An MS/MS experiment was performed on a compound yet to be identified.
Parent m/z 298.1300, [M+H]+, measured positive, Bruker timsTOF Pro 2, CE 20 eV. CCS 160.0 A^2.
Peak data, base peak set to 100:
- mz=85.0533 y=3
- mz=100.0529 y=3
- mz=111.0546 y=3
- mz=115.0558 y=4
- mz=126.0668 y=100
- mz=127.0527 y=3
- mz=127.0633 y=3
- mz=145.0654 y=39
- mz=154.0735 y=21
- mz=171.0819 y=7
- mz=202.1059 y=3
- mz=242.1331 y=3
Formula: C15H15N5O2
Smiles: O=C(Cn1cnnn1)NCCOc1cccc2ccccc12
